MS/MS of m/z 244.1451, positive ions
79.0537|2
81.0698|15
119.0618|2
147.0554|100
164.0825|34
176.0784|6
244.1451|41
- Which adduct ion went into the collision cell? [M+H-CH3OH]+
- Candidate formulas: C8H21N9S (-0.1 ppm), C12H22FN3O3 (-1.7 ppm), C15H21N3O2 (+2.4 ppm), C10H21F4N3O (+7.1 ppm); 9 CHNOPSFCl formulas within 10 ppm
- Neutral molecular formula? C15H21N3O2
- Main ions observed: 164.0825 C8H10N3O+, 147.0554 C8H7N2O+, 81.0698 C6H9+
- Structure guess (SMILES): n1cc(C(=O)NCCC2(COC)CC2)cnc1C1CC1
- Which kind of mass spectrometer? Bruker timsTOF Pro 2
- CE: 20 eV
- Collision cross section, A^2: 160.5
